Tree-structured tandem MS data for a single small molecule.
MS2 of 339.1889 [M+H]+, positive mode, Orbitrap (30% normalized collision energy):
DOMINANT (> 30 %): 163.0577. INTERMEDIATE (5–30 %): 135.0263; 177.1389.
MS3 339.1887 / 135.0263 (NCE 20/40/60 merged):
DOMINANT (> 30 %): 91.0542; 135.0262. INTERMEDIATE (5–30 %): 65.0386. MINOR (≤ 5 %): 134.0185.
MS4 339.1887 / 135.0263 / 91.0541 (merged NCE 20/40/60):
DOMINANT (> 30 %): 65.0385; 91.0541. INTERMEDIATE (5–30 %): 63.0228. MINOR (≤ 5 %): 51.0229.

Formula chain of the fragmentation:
C21H27N2S+, minus C13H20N2 gives C8H7S+, minus CS gives C7H7+
formula	C21H26N2S
name	1-benzyl-4-(2,3,4,5-tetrahydro-1-benzothiepin-5-yl)piperazine
smiles	c1ccc(CN2CCN(C3CCCSc4ccccc43)CC2)cc1
